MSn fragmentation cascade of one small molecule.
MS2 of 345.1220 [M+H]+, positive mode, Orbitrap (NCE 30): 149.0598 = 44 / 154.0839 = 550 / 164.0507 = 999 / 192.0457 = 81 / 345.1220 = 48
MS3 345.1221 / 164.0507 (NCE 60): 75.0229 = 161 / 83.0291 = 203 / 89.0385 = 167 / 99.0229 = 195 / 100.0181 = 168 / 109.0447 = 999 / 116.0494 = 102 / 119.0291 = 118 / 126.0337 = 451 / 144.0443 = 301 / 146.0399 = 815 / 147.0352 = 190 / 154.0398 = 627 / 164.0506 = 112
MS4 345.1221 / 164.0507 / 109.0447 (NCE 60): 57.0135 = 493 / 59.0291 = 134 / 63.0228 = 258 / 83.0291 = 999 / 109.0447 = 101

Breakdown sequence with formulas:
C16H17F4N2O2+, minus C7H10F3NO gives C9H7FNO+, minus C2HNO gives C7H6F+
Empirical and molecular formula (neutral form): C16H16F4N2O2. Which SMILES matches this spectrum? c12ccc(F)cc1C(CC(=O)N1CCCC(C(F)(F)F)C1)C(=O)N2.
